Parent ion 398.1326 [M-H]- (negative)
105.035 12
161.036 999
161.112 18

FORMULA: C21H19F2N3O3
RDBE: 13
SMILES: O=C(CCn1[nH]c(=O)c2ccccc2c1=O)N(Cc1c(F)cccc1F)C1CC1
INSTRUMENT: Bruker timsTOF Pro 2
COLLISION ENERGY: 40 eV
CCS: 184.4
